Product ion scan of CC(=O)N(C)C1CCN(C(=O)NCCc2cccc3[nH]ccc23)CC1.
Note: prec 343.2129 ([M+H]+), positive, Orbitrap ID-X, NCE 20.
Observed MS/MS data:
183.1128 5 C9H15N2O2+
157.1333 100 C8H17N2O+
141.1020 6 C7H13N2O+
84.0805 10 C5H10N+
